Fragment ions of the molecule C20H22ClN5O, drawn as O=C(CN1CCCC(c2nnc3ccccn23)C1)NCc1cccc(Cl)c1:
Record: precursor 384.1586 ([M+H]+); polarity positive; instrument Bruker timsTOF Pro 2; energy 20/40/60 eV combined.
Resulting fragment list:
215.1299;100 <C12H15N4+>
384.1592;93 <C20H23ClN5O+>
172.0877;79 <C10H10N3+>
146.0720;74 <C8H8N3+>
96.0810;19 <C6H10N+>
125.0157;8 <C7H6Cl+>
93.0449;8 <C5H5N2+>
174.1021;4 <C10H12N3+>
122.0841;4 <C7H10N2+>
186.1029;3 <C11H12N3+>
82.0655;2 <C5H8N+>
154.0425;2 <C8H9ClN+>
121.0765;2 <C7H9N2+>
CCS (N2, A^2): 192.7
